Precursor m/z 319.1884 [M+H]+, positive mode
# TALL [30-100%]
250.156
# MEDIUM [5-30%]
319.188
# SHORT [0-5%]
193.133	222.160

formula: C15H22N6O2
fragments: 250.156 C13H20N3O2+, 222.160 C12H20N3O+
rdbe: 8
smiles: Cn1c(CN2CCCCC2Cn2cncn2)cc(=O)n(C)c1=O
instrument: Bruker timsTOF Pro 2
collision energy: 20 eV
ccs: 170.5
